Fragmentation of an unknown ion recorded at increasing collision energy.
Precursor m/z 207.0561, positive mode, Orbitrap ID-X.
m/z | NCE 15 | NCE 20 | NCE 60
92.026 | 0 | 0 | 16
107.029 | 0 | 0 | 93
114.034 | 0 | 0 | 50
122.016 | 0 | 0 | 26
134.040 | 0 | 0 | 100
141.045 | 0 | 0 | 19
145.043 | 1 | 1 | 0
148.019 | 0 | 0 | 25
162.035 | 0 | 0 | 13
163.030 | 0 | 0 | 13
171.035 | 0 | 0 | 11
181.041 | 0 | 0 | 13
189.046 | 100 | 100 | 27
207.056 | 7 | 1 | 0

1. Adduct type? [M+H]+
2. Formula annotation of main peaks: 189.046 C10H6FN2O+; 171.035 C10H4FN2+; 141.045 C9H5N2+; 122.016 C7H3FO+; 107.029 C7H4F+; 92.026 C6H4O+
3. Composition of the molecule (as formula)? C10H7FN2O2
4. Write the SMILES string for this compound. O=C(O)c1c(F)cccc1-n1cccn1
